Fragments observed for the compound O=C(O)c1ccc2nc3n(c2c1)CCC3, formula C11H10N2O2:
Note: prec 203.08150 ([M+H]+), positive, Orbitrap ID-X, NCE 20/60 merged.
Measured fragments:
65.03844|5%  92.04934|11%  104.04937|2%
119.06029|4%  131.06029|9%  157.07601|10%
159.09160|10%  175.05034|8%  203.08146|100%
